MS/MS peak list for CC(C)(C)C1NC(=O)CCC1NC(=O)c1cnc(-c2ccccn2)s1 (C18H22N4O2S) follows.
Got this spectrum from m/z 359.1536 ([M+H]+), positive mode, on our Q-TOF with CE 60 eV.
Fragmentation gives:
161.018 1.00 | 163.033 0.12 | 189.012 0.09 | 105.045 0.05 | 134.007 0.05 |
78.034 0.05 | 206.039 0.04 | 92.050 0.03 | 119.061 0.02 | 136.022 0.02
Collision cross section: 195.6
